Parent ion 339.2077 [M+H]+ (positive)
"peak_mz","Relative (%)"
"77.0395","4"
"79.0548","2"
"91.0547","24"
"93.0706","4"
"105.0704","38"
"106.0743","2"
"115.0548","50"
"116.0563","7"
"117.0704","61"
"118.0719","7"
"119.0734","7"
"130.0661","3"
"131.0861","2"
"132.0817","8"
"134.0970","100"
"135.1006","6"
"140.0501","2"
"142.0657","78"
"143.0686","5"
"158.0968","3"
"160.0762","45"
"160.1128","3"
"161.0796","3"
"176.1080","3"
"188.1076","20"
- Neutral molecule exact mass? 338.1994
- Formula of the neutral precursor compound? C21H26N2O2
- Which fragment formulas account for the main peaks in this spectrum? 142.0657 C10H8N+; 134.0970 C9H12N+; 117.0704 C9H9+
- Neutral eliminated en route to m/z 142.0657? C11H19NO2
- Give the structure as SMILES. CC(CO)(NCCC(=O)N1CCc2ccccc2C1)c1ccccc1
- Which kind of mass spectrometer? Bruker timsTOF Pro 2
- Energy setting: 60 eV
- CCS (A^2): 186.3
